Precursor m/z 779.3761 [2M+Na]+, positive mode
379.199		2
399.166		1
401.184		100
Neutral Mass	378.1943
Formula	C23H26N2O3
Fragments	401.184 C23H26N2NaO3+
Instrument	Bruker timsTOF Pro 2
Collision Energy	40 eV
Ccs	267.9
